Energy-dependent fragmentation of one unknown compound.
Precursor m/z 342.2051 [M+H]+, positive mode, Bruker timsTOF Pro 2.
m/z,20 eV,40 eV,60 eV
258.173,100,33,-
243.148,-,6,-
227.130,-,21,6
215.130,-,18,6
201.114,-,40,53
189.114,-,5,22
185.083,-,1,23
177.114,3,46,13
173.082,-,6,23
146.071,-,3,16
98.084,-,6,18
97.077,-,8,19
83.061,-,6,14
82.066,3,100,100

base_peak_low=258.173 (C14H20N5+); base_peak_high=82.066 (C5H8N+)
Q: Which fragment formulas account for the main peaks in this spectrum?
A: 258.173 C14H20N5+, 227.130 C13H15N4+, 215.130 C12H15N4+, 201.114 C11H13N4+, 189.114 C10H13N4+, 185.083 C10H9N4+, 177.114 C9H13N4+, 173.082 C9H9N4+
Q: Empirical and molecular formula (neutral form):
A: C17H23N7O
Q: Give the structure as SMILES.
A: CCc1nnc(N2CCN(C)C(c3nc(C)no3)C2)c(C#N)c1CC
